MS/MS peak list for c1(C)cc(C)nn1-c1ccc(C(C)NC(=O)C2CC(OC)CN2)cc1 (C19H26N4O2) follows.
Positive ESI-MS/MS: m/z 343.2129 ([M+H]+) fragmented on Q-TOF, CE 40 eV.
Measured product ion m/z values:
143.073: 7.7 [C10H9N+];
158.097: 5.5 [C11H12N+];
159.092: 6.8 [C10H11N2+];
184.100: 4.4 [C12H12N2+];
199.124: 100.0 [C13H15N2+]
